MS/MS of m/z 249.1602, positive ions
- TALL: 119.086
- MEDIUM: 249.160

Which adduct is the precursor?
[M+H]+
Formulas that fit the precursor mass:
C14H20N2O2 (+1.8 ppm), C12H25O3P (-4.9 ppm), C13H25ClO2 (-5.6 ppm); 7 CHNOPSFCl formulas within 10 ppm
So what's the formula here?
C14H20N2O2
What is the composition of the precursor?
C14H21N2O2+
Write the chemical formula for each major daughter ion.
119.086 C9H11+
Structure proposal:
Cc1cccc(C)c1CN1CCOC(C(N)=O)C1
MS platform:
Bruker timsTOF Pro 2
CE:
20 eV
CCS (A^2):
154.1
